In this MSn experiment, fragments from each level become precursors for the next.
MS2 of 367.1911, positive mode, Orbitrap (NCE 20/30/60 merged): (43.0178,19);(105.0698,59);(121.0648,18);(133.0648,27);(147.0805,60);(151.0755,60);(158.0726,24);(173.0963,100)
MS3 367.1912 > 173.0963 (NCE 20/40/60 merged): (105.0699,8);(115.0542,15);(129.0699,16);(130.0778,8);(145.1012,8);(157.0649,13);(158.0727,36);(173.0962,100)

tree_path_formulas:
C23H27O4+ -(C11H14O3)-> C12H13O+
ADDUCT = [M+H]+
FORMULA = C23H26O4
SMILES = CC(=O)OCC(=O)C1=CCC2C3CCC4=CC(=O)C=CC4(C)C3=CCC12C
